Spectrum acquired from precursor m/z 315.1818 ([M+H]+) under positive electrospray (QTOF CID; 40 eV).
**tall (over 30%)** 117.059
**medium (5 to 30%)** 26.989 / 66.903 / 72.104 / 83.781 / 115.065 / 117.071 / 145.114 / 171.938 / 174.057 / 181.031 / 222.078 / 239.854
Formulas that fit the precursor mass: C9H24ClFN8O (-0.1 ppm), C17H22N4O2 (+0.8 ppm), C10H19FN10O (+5.7 ppm), C9H23FN6O5 (+10.0 ppm); 30 CHNOPSFCl formulas within 10 ppm. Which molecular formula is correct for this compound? C17H22N4O2. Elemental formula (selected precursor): C17H23N4O2+. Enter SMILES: CC1OCCNC1C(=O)N(C)Cc1cnn(-c2ccccc2)c1. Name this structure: (2R,3S)-N,2-dimethyl-N-[(1-phenyl-1H-pyrazol-4-yl)methyl]morpholine-3-carboxamide.
